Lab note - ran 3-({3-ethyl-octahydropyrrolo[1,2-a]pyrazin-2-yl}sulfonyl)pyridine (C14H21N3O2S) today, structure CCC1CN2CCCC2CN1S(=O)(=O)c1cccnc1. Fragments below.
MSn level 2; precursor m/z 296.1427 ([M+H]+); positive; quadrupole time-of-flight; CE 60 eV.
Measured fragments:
m/z = 70.065; 78.034; 82.065; 84.081; 96.081; 124.113; 125.108
relative abundance = 6; 4; 12; 100; 5; 3; 10
CCS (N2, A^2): 164.4
